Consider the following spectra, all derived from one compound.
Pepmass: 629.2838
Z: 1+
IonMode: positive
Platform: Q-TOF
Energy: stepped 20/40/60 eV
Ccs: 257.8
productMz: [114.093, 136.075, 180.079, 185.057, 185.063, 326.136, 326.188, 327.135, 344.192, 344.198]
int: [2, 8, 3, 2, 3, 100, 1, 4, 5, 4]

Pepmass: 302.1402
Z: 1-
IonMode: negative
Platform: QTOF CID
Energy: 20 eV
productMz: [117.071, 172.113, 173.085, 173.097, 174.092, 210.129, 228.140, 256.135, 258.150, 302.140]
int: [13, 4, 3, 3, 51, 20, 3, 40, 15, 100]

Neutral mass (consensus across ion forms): 303.1473 from 629.2838 as [2M+Na]+; 303.1475 from 302.1402 as [M-H]-
1. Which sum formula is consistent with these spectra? C17H21NO4
2. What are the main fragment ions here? from the [M-H]- precursor, 258.150 C16H20NO2-, 256.135 C16H18NO2-, 210.129 C15H16N-, 174.092 C11H12NO-, 117.071 C9H9-
3. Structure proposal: O=C(O)CN(C(=O)c1ccc2c(c1)CCC2)C1CCOCC1
